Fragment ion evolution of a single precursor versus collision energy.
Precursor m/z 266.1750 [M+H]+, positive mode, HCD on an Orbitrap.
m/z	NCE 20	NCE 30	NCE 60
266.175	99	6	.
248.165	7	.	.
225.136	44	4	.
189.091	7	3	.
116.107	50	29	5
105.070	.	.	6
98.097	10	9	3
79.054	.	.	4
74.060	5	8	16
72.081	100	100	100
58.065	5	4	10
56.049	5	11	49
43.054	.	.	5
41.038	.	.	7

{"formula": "C15H23NO3", "class": "Phenol ethers", "smiles": "C=CCOc1ccccc1OCC(O)CNC(C)C", "name": "oxprenolol"}
